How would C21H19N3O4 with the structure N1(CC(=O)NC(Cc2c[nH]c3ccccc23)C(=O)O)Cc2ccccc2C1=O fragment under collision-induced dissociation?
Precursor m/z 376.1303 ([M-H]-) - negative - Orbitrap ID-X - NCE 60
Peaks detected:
high: 41.998 116.050 74.024 132.044 144.044. mid: 142.065 146.060 91.054.
